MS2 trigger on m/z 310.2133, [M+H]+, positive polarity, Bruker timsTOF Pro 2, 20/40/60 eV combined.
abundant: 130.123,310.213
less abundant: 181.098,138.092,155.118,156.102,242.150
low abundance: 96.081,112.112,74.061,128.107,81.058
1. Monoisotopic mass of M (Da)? 309.2052
2. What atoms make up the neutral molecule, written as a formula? C16H27N3O3
3. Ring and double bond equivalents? 5
4. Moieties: urea; morpholine
5. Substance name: N-[2-(3,5-dimethyl-1,2-oxazol-4-yl)propyl]-2-ethyl-2-methylmorpholine-4-carboxamide
6. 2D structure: CCC1(C)CN(C(=O)NCC(C)c2c(C)noc2C)CCO1
